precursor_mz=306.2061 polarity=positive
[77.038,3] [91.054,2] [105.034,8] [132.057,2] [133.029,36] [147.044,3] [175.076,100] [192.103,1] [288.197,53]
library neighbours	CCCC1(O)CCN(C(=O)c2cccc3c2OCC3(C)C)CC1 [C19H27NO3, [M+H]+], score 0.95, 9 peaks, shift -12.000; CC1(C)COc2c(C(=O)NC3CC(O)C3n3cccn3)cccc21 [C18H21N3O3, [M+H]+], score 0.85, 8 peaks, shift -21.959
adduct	[M+H]+
neutral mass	305.1991
formula	C18H27NO3
fragments	288.197 C18H26NO2+, 175.076 C11H11O2+, 133.029 C8H5O2+, 105.034 C7H5O+
diagnostic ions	105.034 = benzoyl; 77.038 = phenyl
smiles	CC(C)C(NC(=O)c1cccc2c1OCC2(C)C)C(C)(C)O
instrument	Bruker timsTOF Pro 2
collision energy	stepped 20/40/60 eV
ccs	174.5
